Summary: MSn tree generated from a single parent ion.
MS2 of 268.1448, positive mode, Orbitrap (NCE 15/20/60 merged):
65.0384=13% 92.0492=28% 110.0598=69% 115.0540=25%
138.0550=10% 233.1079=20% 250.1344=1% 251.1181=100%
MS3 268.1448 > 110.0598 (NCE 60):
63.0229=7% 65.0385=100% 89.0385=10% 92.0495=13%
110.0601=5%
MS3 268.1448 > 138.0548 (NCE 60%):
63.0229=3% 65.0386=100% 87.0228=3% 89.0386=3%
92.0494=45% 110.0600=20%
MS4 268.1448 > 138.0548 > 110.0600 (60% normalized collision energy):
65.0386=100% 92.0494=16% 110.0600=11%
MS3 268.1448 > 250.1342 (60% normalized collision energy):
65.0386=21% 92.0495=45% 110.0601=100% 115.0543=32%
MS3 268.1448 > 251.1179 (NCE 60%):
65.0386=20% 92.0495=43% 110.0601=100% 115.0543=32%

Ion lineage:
C16H18N3O+ -(H2O)-> C16H16N3+
C16H18N3O+ -(H3N)-> C16H15N2O+
{"adduct": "[M+H]+", "formula": "C16H17N3O", "name": "N-[(1R,2R)-1-amino-2,3-dihydro-1H-inden-2-yl]-6-methylpyridine-2-carboxamide", "smiles": "c1cc(C)nc(C(=O)NC2Cc3ccccc3C2N)c1"}
